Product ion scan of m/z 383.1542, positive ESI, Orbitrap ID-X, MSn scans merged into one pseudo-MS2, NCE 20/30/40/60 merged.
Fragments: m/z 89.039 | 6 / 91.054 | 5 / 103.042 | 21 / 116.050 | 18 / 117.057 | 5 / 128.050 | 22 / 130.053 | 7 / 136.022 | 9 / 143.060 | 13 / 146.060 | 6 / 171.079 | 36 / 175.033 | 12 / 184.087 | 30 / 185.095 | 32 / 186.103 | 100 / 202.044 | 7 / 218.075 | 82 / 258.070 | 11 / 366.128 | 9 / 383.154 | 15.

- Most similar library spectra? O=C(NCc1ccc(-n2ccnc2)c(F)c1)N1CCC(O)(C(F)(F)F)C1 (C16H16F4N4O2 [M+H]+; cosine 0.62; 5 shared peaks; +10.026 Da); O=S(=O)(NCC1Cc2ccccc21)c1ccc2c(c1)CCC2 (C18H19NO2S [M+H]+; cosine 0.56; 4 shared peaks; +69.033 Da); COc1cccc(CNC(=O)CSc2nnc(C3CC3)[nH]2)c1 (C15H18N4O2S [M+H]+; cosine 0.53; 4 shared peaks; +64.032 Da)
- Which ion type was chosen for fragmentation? [M+H]+
- Neutral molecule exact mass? 382.1463
- Which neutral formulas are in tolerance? C14H27ClF4N2OS (+0.1 ppm), C20H22N4O2S (+1.5 ppm), C14H24F2N4O4S (-4.5 ppm); 55 CHNOPSFCl formulas within 5 ppm
- What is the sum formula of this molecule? C20H22N4O2S
- PRECURSOR_FORMULA: C20H23N4O2S+
- Annotate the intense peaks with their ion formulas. 366.128 C20H20N3O2S+; 258.070 C13H12N3OS+; 218.075 C11H12N3S+; 202.044 C10H8N3S+; 186.103 C11H12N3+; 184.087 C11H10N3+; 171.079 C10H9N3+; 89.039 C7H5+
- Losses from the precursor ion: H3N (ammonia) to 366.128
- Anything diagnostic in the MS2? 91.054 = benzyl/tropylium
- Degree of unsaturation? 12
- Key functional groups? amide; thioether; benzene ring
- Give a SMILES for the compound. c1ccc(OCc2nnc(SCC(N)=O)n2-c2ccccc2CC)c(C)c1
- Common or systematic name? A2ti-1
